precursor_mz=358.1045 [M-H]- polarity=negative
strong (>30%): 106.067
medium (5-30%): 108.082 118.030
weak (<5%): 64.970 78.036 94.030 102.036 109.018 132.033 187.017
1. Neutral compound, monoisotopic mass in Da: 359.1115
2. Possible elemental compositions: C15H19F2N3O3S (+0.7 ppm), C12H24Cl2FN5S (+1.2 ppm), C12H20F3N3O4S (-2.5 ppm), C11H15F2N9OS (+8.2 ppm); 92 CHNOPSFCl formulas within 10 ppm
3. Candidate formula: C15H19F2N3O3S
4. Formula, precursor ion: C15H18F2N3O3S-
5. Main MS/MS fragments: 118.030 C7H4NO-; 108.082 C7H10N-
6. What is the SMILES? N#CC1(CNS(=O)(=O)c2cccnc2OCC(F)F)CCCCC1
7. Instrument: Bruker timsTOF Pro 2
8. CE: 60 eV
9. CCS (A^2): 178.4
